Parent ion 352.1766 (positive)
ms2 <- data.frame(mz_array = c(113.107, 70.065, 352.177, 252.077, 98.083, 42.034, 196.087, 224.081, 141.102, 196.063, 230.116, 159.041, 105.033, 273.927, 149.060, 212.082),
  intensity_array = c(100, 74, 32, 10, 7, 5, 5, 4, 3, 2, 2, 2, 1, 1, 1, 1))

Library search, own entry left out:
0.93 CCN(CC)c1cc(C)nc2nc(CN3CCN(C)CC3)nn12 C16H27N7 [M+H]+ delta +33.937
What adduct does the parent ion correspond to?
[M+H]+
Candidate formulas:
C19H21N5O2 (-0.6 ppm), C16H25ClF3N3 (+1.2 ppm), C11H25N7O4S (+1.3 ppm), C16H30FNO2S2 (-2.5 ppm), C14H21F4N5O (+3.1 ppm); 19 CHNOPSFCl formulas within 5 ppm
Assigned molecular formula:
C19H21N5O2
Major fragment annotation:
252.077 C14H10N3O2+; 224.081 C13H10N3O+; 196.087 C12H10N3+; 113.107 C6H13N2+; 98.083 C5H10N2+; 70.065 C4H8N+; 42.034 C2H4N+
Calculate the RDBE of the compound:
12
Functional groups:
amide, lactam, tertiary amine, benzene ring, pyridine, piperazine
What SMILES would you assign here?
CN1CCN(CC(=O)N2c3ccccc3C(=O)Nc3cccnc32)CC1
Identify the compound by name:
pirenzepine
Instrument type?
Orbitrap ID-X
CE:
stepped or merged NCE 20/30/60
